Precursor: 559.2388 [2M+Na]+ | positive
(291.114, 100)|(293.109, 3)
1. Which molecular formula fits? C13H20N2O2S
2. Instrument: Bruker timsTOF Pro 2
3. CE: 20 eV
4. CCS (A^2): 229.0
